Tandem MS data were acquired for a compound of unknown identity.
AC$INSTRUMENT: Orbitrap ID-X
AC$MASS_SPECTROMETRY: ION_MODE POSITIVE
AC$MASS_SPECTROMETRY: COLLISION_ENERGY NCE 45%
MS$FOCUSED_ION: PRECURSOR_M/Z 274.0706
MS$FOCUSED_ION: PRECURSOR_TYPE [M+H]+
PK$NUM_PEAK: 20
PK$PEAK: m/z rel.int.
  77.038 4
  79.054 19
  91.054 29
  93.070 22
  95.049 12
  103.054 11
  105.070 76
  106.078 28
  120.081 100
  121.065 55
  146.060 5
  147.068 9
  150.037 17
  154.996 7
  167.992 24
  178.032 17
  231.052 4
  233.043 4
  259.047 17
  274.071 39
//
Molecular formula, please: C15H12FNOS. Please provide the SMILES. Cc1ccc(C)c(-n2sc3cc(F)ccc3c2=O)c1.
